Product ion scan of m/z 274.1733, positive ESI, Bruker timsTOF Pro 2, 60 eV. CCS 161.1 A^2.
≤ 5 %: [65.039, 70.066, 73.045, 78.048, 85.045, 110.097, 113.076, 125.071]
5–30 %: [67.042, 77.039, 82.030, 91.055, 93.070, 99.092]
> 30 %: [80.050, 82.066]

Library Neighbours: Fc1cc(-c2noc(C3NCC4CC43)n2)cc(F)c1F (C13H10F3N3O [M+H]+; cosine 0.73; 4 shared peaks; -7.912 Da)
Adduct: [M+H]+
Neutral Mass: 273.1653
Formula: C13H21F2N3O
Fragments: 99.092 C5H11N2+, 93.070 C7H9+, 82.066 C5H8N+, 82.030 C4H4NO+, 67.042 C4H5N+
Groups: secondary amine, urea, piperazine, pyrrolidine
Smiles: C1CCC(F)(F)C1CCNC(=O)N1CC2CC1CN2
